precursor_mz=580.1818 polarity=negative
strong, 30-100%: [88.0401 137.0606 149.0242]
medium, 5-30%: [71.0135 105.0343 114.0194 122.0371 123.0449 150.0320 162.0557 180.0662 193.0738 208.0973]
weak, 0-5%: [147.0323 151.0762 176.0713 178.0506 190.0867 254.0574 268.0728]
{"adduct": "[M-H]-", "formula": "C30H31NO11", "fragments": "208.0973 C11H14NO3-; 193.0738 C10H11NO3-; 150.0320 C8H6O3-; 149.0242 C8H5O3-; 137.0606 C8H9O2-; 123.0449 C7H7O2-; 122.0371 C7H6O2-; 88.0401 C3H6NO2-", "groups": "carboxylic acid; ester; amide; phenol; methoxy; benzene ring", "smiles": "COc1cc(C)c(C(=O)Oc2cc(C)c(C(=O)Oc3cc(C)c(C(=O)NC(C)C(=O)O)c(O)c3)c(OC)c2)c(OC)c1", "name": "Amidepsine E", "instrument": "Orbitrap ID-X", "collision_energy": "NCE 60"}
